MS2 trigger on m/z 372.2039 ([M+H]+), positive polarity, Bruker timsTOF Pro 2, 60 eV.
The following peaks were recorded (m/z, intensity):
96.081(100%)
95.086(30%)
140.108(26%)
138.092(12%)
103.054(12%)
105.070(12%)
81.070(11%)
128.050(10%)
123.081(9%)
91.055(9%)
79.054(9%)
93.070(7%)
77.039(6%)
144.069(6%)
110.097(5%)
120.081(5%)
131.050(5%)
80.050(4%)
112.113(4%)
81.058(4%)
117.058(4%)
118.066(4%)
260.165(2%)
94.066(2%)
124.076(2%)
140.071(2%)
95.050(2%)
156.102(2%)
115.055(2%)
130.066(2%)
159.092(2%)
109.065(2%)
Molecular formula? C19H25N5O3
Output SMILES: Cc1nnnn1C(Cc1ccccc1)C(=O)N1CCCC(CCC(=O)O)C1
Record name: 3-{1-[2-(5-methyl-1H-1,2,3,4-tetrazol-1-yl)-3-phenylpropanoyl]piperidin-3-yl}propanoic acid
